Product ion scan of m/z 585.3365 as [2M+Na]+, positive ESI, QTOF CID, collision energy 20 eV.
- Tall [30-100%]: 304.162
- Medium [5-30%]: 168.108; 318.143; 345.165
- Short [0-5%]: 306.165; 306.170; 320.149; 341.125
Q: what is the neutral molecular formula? C14H23N3O3.
